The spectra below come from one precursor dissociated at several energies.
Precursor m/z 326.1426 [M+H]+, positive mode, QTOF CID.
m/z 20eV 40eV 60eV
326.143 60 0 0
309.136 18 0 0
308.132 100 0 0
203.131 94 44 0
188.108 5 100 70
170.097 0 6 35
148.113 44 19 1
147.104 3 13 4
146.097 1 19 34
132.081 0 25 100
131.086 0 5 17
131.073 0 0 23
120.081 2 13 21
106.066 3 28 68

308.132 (C16H22NO3S+) dominates at low energy and 132.081 (C9H10N+) at high energy.
FORMULA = C16H23NO4S
SMILES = CC(O)CS(=O)(=O)C(C)C(=O)N1c2ccccc2CCC1C
